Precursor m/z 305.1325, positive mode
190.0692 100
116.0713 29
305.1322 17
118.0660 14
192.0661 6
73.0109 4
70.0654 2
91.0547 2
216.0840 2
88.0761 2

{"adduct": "[M+H]+", "formula": "C16H20N2O2S", "rdbe": "8", "groups": "carboxylic acid; tertiary amine; benzene ring; thiazole", "smiles": "Cc1ccc(-c2nc(C)c(C(C)N(C)CC(=O)O)s2)cc1", "instrument": "Bruker timsTOF Pro 2", "collision_energy": "20/40/60 eV combined", "ccs": "173.9"}
